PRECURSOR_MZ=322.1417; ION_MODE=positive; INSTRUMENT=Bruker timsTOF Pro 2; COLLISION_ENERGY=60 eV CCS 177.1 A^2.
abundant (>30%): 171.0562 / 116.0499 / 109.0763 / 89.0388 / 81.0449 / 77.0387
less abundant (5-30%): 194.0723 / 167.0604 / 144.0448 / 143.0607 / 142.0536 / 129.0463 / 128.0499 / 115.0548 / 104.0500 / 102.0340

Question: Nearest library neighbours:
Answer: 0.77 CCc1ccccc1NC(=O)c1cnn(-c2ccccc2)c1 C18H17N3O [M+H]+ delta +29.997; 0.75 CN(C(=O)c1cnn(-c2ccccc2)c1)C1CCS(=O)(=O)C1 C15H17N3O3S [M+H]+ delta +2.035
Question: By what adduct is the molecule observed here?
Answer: [M+H]+
Question: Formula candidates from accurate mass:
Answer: C13H16FN7O2 (-1.6 ppm), C16H15N7O (+1.9 ppm), C10H20ClN7O3 (+8.7 ppm); 41 CHNOPSFCl formulas within 10 ppm
Question: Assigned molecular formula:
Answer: C16H15N7O
Question: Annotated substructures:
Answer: benzene ring; imidazole; pyrazole
Question: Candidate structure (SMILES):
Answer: CCn1ccnc1Cn1nnc2c(cnn2-c2ccccc2)c1=O
